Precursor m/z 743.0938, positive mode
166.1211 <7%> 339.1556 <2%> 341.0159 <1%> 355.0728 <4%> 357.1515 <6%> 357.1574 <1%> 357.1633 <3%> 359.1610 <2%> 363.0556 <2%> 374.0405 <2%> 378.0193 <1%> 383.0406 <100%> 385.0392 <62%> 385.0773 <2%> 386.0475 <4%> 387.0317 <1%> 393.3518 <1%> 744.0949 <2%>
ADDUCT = [2M+Na]+
FORMULA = C14H21BrN2O2S
FRAGMENTS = 166.1211 C8H17NNaO+
SMILES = CN(CC1CCCCC1O)C(=O)NCc1ccc(Br)s1
INSTRUMENT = Bruker timsTOF Pro 2
COLLISION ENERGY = 20/40/60 eV combined
CCS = 243.1
